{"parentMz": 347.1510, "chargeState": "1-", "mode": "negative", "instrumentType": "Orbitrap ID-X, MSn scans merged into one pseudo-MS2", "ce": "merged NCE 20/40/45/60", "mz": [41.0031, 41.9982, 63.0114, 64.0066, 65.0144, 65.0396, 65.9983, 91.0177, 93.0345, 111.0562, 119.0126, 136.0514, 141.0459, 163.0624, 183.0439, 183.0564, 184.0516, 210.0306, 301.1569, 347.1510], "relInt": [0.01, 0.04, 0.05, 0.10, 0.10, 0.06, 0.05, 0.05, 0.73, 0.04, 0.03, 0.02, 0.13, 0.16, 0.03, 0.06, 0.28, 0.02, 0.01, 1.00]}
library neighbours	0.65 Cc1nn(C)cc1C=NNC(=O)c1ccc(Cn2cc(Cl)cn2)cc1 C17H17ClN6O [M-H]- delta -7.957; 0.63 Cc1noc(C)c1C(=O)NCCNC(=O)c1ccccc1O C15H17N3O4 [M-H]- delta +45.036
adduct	[M-H]-
candidate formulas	C10H18F2N10O2 (+0.1 ppm), C14H27F3O4S (+0.2 ppm), C20H20N4O2 (-1.0 ppm); 31 CHNOPSFCl formulas within 5 ppm
formula	C20H20N4O2
fragments	184.0516 C10H6N3O-; 183.0564 C11H7N2O-; 163.0624 C7H7N4O-; 141.0459 C9H5N2-; 41.9982 CNO-
rdbe	13
smiles	Cc1ccc(C(=O)Nc2c(C(=O)N(C)C)cnn2-c2ccccc2)cc1
